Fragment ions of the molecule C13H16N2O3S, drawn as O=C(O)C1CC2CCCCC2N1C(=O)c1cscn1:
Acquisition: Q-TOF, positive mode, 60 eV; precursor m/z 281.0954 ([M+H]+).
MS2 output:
* {77.0395, 4} <C6H5+>
* {79.0550, 10} <C6H7+>
* {81.0706, 3} <C6H9+>
* {83.9911, 31} <C3H2NS+>
* {91.0550, 4} <C7H7+>
* {111.9858, 100} <C4H2NOS+>
